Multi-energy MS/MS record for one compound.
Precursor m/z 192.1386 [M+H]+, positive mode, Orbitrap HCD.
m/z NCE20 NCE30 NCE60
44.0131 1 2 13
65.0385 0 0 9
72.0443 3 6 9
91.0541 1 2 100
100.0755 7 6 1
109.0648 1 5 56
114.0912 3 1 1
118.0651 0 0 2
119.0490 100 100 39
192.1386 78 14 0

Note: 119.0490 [C8H7O+] is the top peak at low CE, replaced by 91.0541 [C7H7+] once the energy is high.
Question: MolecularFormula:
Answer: C12H17NO
Question: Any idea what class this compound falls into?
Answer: Benzene and substituted derivatives / Toluenes
Question: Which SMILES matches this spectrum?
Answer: CCN(CC)C(=O)c1cccc(C)c1
Question: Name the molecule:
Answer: Diethyltoluamide
